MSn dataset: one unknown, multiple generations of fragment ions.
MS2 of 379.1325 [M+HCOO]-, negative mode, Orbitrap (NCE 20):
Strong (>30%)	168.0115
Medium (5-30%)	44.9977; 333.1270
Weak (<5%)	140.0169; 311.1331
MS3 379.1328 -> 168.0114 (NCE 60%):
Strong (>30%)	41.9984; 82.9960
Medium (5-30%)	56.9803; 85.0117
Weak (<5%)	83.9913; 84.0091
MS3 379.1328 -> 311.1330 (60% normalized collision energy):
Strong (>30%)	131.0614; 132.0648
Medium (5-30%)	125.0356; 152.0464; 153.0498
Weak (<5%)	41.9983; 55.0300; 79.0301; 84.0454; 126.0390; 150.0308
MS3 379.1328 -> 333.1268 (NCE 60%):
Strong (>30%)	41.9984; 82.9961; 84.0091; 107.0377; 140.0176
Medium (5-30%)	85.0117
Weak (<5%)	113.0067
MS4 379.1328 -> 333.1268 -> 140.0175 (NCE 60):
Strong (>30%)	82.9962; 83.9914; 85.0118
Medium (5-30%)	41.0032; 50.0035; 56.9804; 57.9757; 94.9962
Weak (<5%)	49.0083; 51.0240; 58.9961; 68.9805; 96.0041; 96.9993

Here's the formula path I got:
C18H23N2O5S- -(C11H17NO3)-> C7H6NO2S-
C18H23N2O5S- -(CH2O2)-> C17H21N2O3S- -(C11H15NO2)-> C6H6NOS-
Q: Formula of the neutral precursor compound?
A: C17H22N2O3S
Q: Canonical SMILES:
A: CCCCOc1ccc(NC(=O)NCC(O)c2cccs2)cc1
